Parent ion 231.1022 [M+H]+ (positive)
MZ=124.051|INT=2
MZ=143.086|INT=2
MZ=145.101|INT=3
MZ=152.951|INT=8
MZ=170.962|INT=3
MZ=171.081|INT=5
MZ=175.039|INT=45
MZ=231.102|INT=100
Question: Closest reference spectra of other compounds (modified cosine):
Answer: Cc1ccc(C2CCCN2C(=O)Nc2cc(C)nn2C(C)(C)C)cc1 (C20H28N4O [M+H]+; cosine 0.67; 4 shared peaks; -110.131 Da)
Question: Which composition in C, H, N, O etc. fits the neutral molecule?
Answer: C14H14O3
Question: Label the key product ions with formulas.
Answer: 175.039 C10H7O3+; 171.081 C12H11O+
Question: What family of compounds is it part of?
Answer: Hydroxycoumarins
Question: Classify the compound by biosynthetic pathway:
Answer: Shikimates and Phenylpropanoids / Coumarins
Question: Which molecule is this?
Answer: Demethylsuberosin
Question: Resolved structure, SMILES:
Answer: CC(C)=CCc1cc2ccc(=O)oc2cc1O
Question: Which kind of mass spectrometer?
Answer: Orbitrap ID-X
Question: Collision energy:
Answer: NCE 20
